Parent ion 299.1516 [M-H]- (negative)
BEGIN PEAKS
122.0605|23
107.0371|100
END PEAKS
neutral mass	300.1586
formula	C16H20N4O2
groups	methoxy, urea, benzene ring, pyrazole
smiles	COc1cccc(NC(=O)NC2CCCc3nn(C)cc32)c1
instrument	Orbitrap ID-X
collision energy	NCE 60
